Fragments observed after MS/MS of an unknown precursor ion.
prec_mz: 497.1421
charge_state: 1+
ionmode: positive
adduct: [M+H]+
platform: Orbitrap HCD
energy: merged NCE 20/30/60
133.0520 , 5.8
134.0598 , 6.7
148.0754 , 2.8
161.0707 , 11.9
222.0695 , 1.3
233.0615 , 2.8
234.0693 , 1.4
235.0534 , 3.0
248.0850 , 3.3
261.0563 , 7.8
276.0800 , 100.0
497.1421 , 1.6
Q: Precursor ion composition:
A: C23H25N6O3S2+
Q: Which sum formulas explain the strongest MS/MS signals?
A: 276.0800 C13H14N3O2S+, 248.0850 C12H14N3OS+
Q: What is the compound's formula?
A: C23H24N6O3S2
Q: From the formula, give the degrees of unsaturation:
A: 15
Q: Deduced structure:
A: Cn1c(SCC(=O)CSc2nnc(-c3ccc(OC)cc3)n2C)nnc1-c1ccc(OC)cc1
